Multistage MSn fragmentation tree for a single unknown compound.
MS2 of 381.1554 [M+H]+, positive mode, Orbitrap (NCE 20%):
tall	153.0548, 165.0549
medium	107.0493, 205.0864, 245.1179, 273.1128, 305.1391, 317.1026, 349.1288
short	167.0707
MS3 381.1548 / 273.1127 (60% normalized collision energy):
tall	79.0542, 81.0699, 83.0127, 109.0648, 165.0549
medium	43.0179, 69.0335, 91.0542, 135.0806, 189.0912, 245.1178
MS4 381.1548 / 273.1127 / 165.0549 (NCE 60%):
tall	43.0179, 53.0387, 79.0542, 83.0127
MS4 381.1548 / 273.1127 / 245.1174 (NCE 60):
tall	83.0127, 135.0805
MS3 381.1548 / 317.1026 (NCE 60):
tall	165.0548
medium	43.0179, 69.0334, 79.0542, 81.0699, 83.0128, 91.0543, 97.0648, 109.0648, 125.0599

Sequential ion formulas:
C19H25O8+, minus C3H8O4 gives C16H17O4+, minus C7H8O gives C9H9O3+
C19H25O8+, minus C3H8O4 gives C16H17O4+, minus CO gives C15H17O3+
C19H25O8+, minus C2H8O2 gives C17H17O6+
Question: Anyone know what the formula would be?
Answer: C19H24O8
Question: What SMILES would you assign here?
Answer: COC(=O)c1c(C)cc(O)c(C)c1OC1C(=O)C(C)=C(O)C(O)C1(C)OC
Question: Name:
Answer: methyl 2-(4,5-dihydroxy-6-methoxy-3,6-dimethyl-2-oxocyclohex-3-en-1-yl)oxy-4-hydroxy-3,6-dimethylbenzoate
Question: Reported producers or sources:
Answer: Penicillium roseopurpureum
